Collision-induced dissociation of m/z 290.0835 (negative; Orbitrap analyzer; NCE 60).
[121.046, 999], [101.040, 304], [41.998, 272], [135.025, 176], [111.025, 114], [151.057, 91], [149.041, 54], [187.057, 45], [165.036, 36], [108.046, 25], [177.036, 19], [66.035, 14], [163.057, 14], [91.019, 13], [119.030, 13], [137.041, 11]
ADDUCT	[M-H]-
FORMULA	C15H14FNO4
FRAGMENTS	121.046 C8H6F-; 101.040 C8H5-; 41.998 CNO-
DIAGNOSTIC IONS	41.998 = cyanate
SMILES	c1ccc(F)c2oc(C(=O)N3CCCC3C(=O)O)c(C)c12
